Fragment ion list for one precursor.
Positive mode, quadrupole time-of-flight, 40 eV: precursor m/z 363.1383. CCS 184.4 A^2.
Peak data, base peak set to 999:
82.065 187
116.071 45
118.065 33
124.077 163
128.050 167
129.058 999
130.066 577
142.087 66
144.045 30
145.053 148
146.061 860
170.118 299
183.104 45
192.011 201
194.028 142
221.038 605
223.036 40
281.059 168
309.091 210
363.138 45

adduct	[M+H]+
formula	C18H22N2O4S
smiles	CCOC(=O)CCN(CC1CC1)S(=O)(=O)c1cccc2cnccc12
